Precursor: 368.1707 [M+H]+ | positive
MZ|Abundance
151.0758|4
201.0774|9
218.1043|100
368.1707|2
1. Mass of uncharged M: 367.1644
2. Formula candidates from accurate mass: C19H24ClF2N3 (+2.0 ppm), C19H21N5O3 (-2.8 ppm), C13H25F4NO6 (+4.4 ppm), C16H31Cl2N3S (+5.0 ppm); 57 CHNOPSFCl formulas within 10 ppm
3. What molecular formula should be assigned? C19H21N5O3
4. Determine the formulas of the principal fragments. 218.1043 C10H12N5O+, 201.0774 C10H9N4O+, 151.0758 C9H11O2+
5. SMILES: CC(CO)(NC(=O)Nc1ccn(Cc2ccccn2)n1)c1cccc(O)c1
6. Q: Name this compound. 1-[1-hydroxy-2-(3-hydroxyphenyl)propan-2-yl]-3-{1-[(pyridin-2-yl)methyl]-1H-pyrazol-3-yl}urea
7. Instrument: Bruker timsTOF Pro 2
8. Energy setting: 20 eV
9. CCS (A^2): 187.7
